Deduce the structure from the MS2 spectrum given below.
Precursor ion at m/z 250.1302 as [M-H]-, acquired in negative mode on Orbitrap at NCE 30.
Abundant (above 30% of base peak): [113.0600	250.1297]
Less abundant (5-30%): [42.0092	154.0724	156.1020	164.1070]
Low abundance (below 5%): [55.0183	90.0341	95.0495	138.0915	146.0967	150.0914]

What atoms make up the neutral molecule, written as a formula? C11H17N5O2
SMILES: CC1(C)CC1C(=O)N1CCOC(c2nn[nH]n2)C1
